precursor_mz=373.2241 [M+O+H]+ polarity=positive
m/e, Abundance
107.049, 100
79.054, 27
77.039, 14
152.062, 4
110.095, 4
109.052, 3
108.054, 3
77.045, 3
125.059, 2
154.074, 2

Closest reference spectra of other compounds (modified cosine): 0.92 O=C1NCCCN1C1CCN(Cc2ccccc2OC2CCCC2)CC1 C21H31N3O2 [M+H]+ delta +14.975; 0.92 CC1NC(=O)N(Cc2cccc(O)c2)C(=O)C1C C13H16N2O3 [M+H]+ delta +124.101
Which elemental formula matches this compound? C20H28N4O2
Product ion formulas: 107.049 C7H7O+, 79.054 C6H7+, 77.039 C6H5+
Identify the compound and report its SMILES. COC1CN(Cc2ccccc2OC2CCCC2)CC1c1cn(C)nn1
Title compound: 4-[(3S,4S)-1-{[2-(cyclopentyloxy)phenyl]methyl}-4-methoxypyrrolidin-3-yl]-1-methyl-1H-1,2,3-triazole
Instrument: Bruker timsTOF Pro 2
Which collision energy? 60 eV
Collision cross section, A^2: 189.1
